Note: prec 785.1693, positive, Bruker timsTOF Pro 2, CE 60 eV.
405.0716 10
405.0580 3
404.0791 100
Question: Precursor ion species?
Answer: [2M+Na]+
Question: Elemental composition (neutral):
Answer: C18H15N5O3S
Question: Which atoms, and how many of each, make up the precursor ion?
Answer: C36H30N10NaO6S2+
Question: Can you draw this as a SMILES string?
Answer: N1c2nc(C(=O)N3c4ccccc4CC3C)nn2-c2ccccc2S1(=O)=O
